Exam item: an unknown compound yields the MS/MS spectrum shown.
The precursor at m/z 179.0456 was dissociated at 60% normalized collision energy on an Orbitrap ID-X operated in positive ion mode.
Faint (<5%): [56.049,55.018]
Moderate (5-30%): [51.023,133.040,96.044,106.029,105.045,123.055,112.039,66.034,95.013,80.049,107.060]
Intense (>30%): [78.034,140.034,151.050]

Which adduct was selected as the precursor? [M+H]+
Molecular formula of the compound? C8H6N2O3
Putative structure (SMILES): O=C(O)c1ccc2nc(O)cn2c1
